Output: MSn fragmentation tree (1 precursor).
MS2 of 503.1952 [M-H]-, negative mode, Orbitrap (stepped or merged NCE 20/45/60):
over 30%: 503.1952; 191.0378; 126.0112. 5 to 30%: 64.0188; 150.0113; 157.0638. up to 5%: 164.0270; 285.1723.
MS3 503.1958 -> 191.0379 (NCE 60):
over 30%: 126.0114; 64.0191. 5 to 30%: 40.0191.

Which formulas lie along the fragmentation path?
C27H28ClN6O2- -(C17H20N4O2)-> C10H8ClN2-
Formula: C27H29ClN6O2
Class: Benzenoids > Benzene and substituted derivatives > Anilides
Smiles: Cc1c(C(=O)Nc2ccc(N3CCC(N4CCOCC4)CC3)c(C#N)c2)cnn1-c1ccc(Cl)cc1
